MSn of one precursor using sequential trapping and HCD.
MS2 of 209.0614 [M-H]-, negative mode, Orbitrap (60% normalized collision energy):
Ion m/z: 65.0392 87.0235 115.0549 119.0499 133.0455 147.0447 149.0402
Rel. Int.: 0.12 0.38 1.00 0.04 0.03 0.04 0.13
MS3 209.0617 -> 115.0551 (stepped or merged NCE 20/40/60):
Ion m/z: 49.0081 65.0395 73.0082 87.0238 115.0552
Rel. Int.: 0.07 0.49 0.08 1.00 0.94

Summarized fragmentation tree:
C11H10FO3- -(C2H3FO3)-> C9H7-
1. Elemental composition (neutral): C11H11FO3
2. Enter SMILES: COc1cc(C2CC2C(=O)O)ccc1F
